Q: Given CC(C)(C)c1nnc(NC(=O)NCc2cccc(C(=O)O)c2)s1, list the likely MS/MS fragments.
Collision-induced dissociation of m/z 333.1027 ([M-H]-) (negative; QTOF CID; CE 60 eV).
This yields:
HIGH [over 30%] | 106.0663 [C7H8N-] 72.9864 156.0595 [C6H10N3S-]
MID [5 to 30%] | 81.0474 132.0428 70.9976 91.0304 77.0392 [C6H5-]
LOW [up to 5%] | 105.0357 [C7H5O-] 132.0473 150.0620 150.0536
CCS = 177.9
